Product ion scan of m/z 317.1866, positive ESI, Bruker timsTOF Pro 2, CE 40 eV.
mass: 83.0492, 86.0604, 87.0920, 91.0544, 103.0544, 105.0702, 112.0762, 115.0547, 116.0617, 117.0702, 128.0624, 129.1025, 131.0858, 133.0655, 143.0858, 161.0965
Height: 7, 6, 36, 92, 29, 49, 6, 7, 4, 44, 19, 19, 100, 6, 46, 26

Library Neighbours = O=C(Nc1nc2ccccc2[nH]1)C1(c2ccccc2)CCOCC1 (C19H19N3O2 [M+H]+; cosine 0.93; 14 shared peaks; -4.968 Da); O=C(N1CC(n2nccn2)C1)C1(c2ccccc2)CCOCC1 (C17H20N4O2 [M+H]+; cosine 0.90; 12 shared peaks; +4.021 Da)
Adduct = [M+H]+
Formula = C18H24N2O3
Precursor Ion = C18H25N2O3+
Groups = amide; benzene ring; piperazine
Smiles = CC(=O)N1CCN(C(=O)C2(c3ccccc3)CCOCC2)CC1
Name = 1-[4-(4-phenyloxane-4-carbonyl)piperazin-1-yl]ethan-1-one
